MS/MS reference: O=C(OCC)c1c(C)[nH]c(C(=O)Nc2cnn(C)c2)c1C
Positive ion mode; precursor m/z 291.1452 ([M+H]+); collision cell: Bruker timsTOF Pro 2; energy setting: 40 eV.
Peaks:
Strong (>30%) | 166.051 / 148.040 / 98.072
Medium (5-30%) | 194.082 / 124.051 / 122.061 / 81.045 / 71.061
Collision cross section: 178.5
